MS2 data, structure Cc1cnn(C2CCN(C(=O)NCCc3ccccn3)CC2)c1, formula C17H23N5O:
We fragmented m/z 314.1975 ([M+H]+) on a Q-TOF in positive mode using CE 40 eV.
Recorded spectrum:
above 30% of base peak: 106.066 149.072. 5-30%: 84.082 166.134. below 5%: 78.035 83.062.
